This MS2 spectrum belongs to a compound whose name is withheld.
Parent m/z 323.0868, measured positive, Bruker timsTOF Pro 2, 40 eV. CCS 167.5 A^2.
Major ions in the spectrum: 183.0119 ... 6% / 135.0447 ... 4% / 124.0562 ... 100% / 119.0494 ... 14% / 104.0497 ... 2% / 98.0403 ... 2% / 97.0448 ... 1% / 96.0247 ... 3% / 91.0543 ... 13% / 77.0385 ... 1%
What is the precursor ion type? [M+H]+. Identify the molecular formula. C15H15FN2O3S. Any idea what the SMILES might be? C(C)(NS(=O)(=O)c1cccc2c1OCC2)c1ncccc1F. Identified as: N-[1-(3-fluoropyridin-2-yl)ethyl]-2,3-dihydro-1-benzofuran-7-sulfonamide.
